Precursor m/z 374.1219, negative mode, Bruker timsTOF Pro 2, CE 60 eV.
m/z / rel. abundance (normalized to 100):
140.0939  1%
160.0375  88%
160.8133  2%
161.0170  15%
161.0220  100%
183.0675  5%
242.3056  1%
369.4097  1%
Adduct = [M-H]-
Candidate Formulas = C15H17N7O5 (+0.2 ppm), C17H20F3NO5 (-0.5 ppm), C13H19F2N7O2S (+0.7 ppm), C15H25F4NOS2 (-5.8 ppm); 100 CHNOPSFCl formulas within 10 ppm
Formula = C17H20F3NO5
Fragments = 161.0220 C7H4F3O-
Groups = carboxylic acid, amide, benzene ring, trifluoromethyl
Smiles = c1ccc(C(F)(F)F)c(OCC(=O)NCC(C(=O)O)C2CCOCC2)c1
